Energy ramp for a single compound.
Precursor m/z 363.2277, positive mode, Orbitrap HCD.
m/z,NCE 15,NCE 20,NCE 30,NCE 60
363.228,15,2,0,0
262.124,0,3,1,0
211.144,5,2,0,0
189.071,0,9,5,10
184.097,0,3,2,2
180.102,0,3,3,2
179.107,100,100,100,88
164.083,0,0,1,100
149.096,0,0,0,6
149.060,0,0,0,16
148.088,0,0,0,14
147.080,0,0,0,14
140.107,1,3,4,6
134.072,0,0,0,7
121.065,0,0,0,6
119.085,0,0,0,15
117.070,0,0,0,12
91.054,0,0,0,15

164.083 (C10H12O2+) becomes the base peak at high energy, while 179.107 (C11H15O2+) holds that role at low energy.
{"adduct": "[M+H]+", "fragments": "179.107 C11H15O2+; 164.083 C10H12O2+; 149.060 C9H9O2+; 148.088 C10H12O+; 147.080 C10H11O+; 119.085 C9H11+; 117.070 C9H9+; 91.054 C7H7+", "formula": "C20H30N2O4", "smiles": "COc1cc(C)c(C(C)NC(=O)CN2CCOC3(CCC3)C2)cc1OC"}
